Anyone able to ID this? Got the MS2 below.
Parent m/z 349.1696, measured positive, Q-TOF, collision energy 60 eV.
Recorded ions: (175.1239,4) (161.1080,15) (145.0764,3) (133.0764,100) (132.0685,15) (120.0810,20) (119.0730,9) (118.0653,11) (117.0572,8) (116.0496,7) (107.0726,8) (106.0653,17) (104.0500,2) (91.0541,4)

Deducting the [M+H]+ adduct from the precursor gives 349.1696 - 1.0073 = 348.1623 Da.
Elemental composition C17H24N4O2S (+0.9 ppm, RDBE 8), picked from 56 formulas within 10 ppm.
Annotated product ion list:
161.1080 C10H13N2+, loss of C7H12N2O2S
133.0764 C8H9N2+, loss of C9H16N2O2S
132.0685 C8H8N2+, loss of C9H17N2O2S
120.0810 C8H10N+, loss of C9H15N3O2S
119.0730 C8H9N+, loss of C9H16N3O2S
118.0653 C8H8N+, loss of C9H17N3O2S
106.0653 C7H8N+, loss of C10H17N3O2S
Fragment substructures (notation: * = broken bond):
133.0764 *Nc1cccc2c1CN(*)C2
132.0685 *Nc1cccc2c1CN(*)C2
120.0810 *c1cccc2c1CN(*)C2
119.0730 *c1cccc2c1CN(*)C2
Formula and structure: C17H24N4O2S; CC(C)N1Cc2cccc(NS(=O)(=O)c3cn(C(C)C)cn3)c2C1
